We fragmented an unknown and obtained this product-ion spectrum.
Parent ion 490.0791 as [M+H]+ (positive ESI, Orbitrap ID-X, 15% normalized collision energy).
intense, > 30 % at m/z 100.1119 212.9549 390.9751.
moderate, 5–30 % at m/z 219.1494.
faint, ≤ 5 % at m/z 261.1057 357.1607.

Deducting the [M+H]+ adduct from the precursor gives 490.0791 - 1.0073 = 489.0718 Da.
Elemental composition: C22H24BrN3O3S, -0.7 ppm, RDBE 12.
Peak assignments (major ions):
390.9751 C16H12BrN2O3S+, loss of C6H13N
219.1494 C13H19N2O+, loss of C9H6BrNO2S
212.9549 C8H6BrO2+, loss of C14H19N3OS
100.1119 C6H14N+, loss of C16H11BrN2O3S
Suggested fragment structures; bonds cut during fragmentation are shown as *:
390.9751 *C(=O)c1ccccc1NC(=S)NC(=O)c1ccc(OC)c(Br)c1
219.1494 *Nc1ccccc1C(=O)NC1CCCCC1
212.9549 *C(=O)c1ccc(OC)c(Br)c1
100.1119 *NC1CCCCC1
Structure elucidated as COc1ccc(C(=O)NC(=S)Nc2ccccc2C(=O)NC2CCCCC2)cc1Br; its formula is C22H24BrN3O3S.
